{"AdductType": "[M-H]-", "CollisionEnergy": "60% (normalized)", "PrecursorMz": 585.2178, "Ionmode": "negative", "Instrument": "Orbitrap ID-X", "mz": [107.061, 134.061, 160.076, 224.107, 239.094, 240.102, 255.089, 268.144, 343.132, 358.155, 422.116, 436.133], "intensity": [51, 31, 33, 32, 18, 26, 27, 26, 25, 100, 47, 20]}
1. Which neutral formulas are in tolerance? C32H34N4O5S (+0.1 ppm), C24H42Cl2FN4O5P (-0.5 ppm), C30H33F3N4O3S (+4.3 ppm); 322 CHNOPSFCl formulas within 5 ppm
2. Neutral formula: C32H34N4O5S
3. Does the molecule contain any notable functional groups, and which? amide, methoxy, aniline nitrogen, sulfonamide, benzene ring
4. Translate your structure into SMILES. COc1ccc(-c2cccc(C(=O)N(C)C)c2)cc1S(=O)(=O)Nc1cccc(NCCNC(=O)c2cccc(C)c2)c1
5. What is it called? Orexin 2 Receptor Agonist
